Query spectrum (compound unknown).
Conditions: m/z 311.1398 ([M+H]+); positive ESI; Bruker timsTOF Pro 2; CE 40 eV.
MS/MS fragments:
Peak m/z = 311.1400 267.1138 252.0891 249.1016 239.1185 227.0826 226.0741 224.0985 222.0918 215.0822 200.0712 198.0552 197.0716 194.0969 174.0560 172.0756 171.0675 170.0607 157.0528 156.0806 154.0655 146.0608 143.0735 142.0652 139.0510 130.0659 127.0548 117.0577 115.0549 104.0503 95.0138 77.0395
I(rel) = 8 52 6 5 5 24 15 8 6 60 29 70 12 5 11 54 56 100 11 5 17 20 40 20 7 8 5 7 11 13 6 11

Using [M+H]+, the arithmetic 311.1398 - 1.0073 gives 310.1325 Da for M.
10 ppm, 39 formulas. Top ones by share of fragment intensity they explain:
C11H18N8OS +0.3 ppm, 90%
C18H18N2O3 +2.5 ppm, 99%
C8H16F2N8O3 +3.8 ppm, 95%
C12H19N6O2P +5.8 ppm, 88%
C11H15FN8O2 +7.5 ppm, 99%
Tied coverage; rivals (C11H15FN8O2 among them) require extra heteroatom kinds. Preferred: C18H18N2O3, +2.5 ppm, RDBE 11.
How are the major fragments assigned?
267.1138 C16H15N2O2+, loss of C2H4O
215.0822 C12H11N2O2+, loss of C6H8O
198.0552 C12H8NO2+, loss of C6H11NO
172.0756 C11H10NO+, loss of C7H9NO2
171.0675 C11H9NO+, loss of C7H10NO2
170.0607 C11H8NO+, loss of C7H11NO2
143.0735 C10H9N+, loss of C8H10NO3
Fragment-to-structure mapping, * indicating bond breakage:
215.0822 *NC(=O)c1ccc(=O)n(-c2ccccc2)c1
198.0552 *C(=O)c1ccc(=O)n(-c2ccccc2)c1
172.0756 *c1ccc(=O)n(-c2ccccc2)c1
171.0675 *c1ccc(=O)n(-c2ccccc2)c1
Answer: C18H18N2O3, O=C(NC1CC12CC(O)C2)c1ccc(=O)n(-c2ccccc2)c1
Stereo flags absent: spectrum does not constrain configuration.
